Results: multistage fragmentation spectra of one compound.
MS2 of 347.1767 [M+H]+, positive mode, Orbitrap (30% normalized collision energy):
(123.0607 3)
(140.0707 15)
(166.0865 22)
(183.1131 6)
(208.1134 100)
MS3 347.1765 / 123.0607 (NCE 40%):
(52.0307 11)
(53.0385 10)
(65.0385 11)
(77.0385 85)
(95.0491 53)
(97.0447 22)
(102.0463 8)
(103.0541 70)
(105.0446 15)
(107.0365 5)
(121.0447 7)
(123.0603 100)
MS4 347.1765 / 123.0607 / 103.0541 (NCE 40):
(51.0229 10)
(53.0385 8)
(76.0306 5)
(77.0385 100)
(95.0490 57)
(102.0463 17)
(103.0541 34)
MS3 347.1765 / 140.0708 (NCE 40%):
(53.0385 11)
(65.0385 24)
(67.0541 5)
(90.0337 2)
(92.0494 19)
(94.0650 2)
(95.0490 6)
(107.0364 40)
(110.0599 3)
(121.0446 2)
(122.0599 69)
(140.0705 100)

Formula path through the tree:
C19H24FN2O3+, minus C11H16N2O3 gives C8H8F+, minus FH gives C8H7+
C19H24FN2O3+, minus C12H14FNO gives C7H10NO2+
Question: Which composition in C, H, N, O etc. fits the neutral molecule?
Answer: C19H23FN2O3
Question: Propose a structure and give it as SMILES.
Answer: COc1cc(C)n(CCNC(=O)CCc2ccc(F)c(C)c2)c(=O)c1
